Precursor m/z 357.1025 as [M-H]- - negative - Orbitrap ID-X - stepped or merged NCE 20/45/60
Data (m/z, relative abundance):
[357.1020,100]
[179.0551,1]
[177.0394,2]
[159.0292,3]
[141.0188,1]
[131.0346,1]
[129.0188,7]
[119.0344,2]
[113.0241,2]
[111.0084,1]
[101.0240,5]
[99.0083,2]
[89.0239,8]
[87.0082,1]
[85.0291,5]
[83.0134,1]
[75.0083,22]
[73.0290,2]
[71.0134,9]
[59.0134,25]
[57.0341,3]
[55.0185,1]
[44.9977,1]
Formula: C12H22O12
Groups: carboxylic acid, alcohol, glycoside
Smiles: O=C(O)C(O)C(O)C(OC1OC(CO)C(O)C(O)C1O)C(O)CO
Name: Lactobionic acid
